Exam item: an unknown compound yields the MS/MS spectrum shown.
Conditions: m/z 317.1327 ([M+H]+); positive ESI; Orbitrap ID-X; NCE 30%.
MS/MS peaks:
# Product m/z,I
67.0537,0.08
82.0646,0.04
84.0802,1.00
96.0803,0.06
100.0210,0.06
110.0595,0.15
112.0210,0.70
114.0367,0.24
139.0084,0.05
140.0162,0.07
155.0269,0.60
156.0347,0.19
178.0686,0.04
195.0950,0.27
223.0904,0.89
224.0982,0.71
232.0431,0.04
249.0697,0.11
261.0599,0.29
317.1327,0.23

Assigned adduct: [M+H]+. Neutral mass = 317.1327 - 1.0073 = 316.1254 Da.
Formula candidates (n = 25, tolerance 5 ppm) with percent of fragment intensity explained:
C14H21FN2O3S -0.8 ppm, 95%
C9H22ClFN6OS +1.9 ppm, 68%
C8H22FN6O2PS +2.4 ppm, 83%
C17H20N2O2S +2.8 ppm, 95%
Rather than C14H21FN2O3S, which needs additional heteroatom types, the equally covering C17H20N2O2S is selected (+2.8 ppm, RDBE 9).
Interpretation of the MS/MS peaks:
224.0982 C11H16N2OS+, loss of C6H5O
223.0904 C11H15N2OS+, loss of C6H6O
195.0950 C10H15N2S+, loss of C7H6O2
155.0269 C6H7N2OS+, loss of C11H14O
114.0367 C5H8NS+, loss of C12H13NO2
112.0210 C5H6NS+, loss of C12H15NO2
84.0802 C5H10N+, loss of C12H11NO2S
Matched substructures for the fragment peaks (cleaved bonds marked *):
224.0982 *Cc1nc(C)c(C(=O)NC2CCCC2)s1
223.0904 *Cc1nc(C)c(C(=O)NC2CCCC2)s1
155.0269 *Cc1nc(C)c(C(=O)N*)s1
114.0367 *Cc1nc(C)c(*)s1
The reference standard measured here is N-cyclopentyl-4-methyl-2-(phenoxymethyl)-1,3-thiazole-5-carboxamide, C17H20N2O2S, Cc1nc(COc2ccccc2)sc1C(=O)NC1CCCC1.
